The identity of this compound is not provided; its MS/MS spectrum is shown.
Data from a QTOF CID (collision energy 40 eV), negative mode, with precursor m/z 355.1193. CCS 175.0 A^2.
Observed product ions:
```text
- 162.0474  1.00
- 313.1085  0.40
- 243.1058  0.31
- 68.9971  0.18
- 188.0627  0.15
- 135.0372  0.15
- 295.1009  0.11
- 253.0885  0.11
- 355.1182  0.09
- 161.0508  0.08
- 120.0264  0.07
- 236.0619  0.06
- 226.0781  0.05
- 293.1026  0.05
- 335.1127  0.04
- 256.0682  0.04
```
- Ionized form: [M-H]-
- List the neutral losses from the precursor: C2H2O (ketene) to 313.1085
- Deduce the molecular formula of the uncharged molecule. C16H16F4N4O
- Name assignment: 1-{5-[(6-fluoroquinazolin-4-yl)amino]-2-(trifluoromethyl)piperidin-1-yl}ethan-1-one
- Which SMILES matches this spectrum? CC(=O)N1CC(Nc2ncnc3ccc(F)cc23)CCC1C(F)(F)F
